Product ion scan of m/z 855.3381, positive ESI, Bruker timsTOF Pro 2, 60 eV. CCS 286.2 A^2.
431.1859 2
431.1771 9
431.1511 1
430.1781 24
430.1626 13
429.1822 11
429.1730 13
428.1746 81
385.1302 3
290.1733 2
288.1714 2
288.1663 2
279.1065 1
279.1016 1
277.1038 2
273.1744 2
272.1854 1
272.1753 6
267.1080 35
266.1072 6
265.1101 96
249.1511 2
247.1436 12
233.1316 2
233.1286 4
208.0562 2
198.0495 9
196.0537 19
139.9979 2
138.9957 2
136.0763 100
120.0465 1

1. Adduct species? [2M+H]+
2. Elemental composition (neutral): C23H26ClN3O3
3. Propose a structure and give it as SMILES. COc1ccccc1N1CCC(N2CCCN(C(=O)c3ccc(Cl)cc3)CC2)C1=O
